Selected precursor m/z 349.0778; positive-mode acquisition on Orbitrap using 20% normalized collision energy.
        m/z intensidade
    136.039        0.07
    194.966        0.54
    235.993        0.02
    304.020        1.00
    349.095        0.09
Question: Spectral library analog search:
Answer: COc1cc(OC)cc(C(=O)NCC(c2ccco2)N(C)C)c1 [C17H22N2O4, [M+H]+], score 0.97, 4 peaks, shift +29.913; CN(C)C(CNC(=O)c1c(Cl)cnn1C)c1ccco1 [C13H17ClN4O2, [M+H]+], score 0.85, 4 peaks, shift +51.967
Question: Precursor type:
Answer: [M+H]+
Question: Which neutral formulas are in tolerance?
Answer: C12H20ClF3N2S2 (-0.9 ppm), C17H17ClN2O2S (+1.7 ppm), C22H14ClFO (-3.4 ppm); 58 CHNOPSFCl formulas within 5 ppm
Question: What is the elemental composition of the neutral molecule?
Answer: C17H17ClN2O2S
Question: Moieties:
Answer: amide, tertiary amine, benzene ring, furan, thiophene, aryl chloride
Question: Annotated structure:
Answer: c1cccc2sc(C(=O)NCC(c3ccco3)N(C)C)c(Cl)c12
